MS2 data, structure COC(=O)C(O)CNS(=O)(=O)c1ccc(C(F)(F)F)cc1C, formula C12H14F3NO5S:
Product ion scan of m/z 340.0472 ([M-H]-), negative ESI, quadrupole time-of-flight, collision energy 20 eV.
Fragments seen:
abundant (>30%): 280.027 [C10H9F3NO3S-]; 340.048 [C12H13F3NO5S-]
less abundant (5-30%): 223.005; 238.016; 308.022 [C11H9F3NO4S-]
low abundance (<5%): 262.016
CCS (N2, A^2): 168.4
